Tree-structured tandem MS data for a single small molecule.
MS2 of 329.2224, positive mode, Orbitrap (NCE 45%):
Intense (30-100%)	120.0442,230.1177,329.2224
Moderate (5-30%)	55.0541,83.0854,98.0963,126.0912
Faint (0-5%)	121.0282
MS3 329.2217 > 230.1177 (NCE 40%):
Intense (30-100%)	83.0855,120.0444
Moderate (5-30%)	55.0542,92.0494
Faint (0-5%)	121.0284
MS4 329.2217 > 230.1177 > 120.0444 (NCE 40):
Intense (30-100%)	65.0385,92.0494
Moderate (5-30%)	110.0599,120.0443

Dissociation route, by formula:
C20H29N2O2+ -(C6H13N)-> C14H16NO2+ -(C7H10O)-> C7H6NO+
Ion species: [M+H]+. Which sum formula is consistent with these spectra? C20H28N2O2. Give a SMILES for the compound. O=C(Nc1ccc(C(=O)N2CCCCCC2)cc1)C1CCCCC1. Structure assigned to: N-[4-(1-azepanylcarbonyl)phenyl]cyclohexanecarboxamide.
